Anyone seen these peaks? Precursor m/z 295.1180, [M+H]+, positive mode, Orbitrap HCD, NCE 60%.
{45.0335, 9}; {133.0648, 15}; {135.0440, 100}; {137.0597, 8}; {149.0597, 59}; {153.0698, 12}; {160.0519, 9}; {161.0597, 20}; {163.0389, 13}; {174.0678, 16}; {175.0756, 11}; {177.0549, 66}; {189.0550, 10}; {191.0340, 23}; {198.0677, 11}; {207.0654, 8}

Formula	C15H18O6
Fragments	191.0340 C10H7O4+, 177.0549 C10H9O3+, 161.0597 C10H9O2+, 149.0597 C9H9O2+, 135.0440 C8H7O2+
Class	Phenylpropanoids and polyketides / Isocoumarins and derivatives
Name	3-(2,4-dihydroxypentyl)-8-hydroxy-6-methoxyisochromen-1-one
Smiles	COc1cc(O)c2c(=O)oc(CC(O)CC(C)O)cc2c1
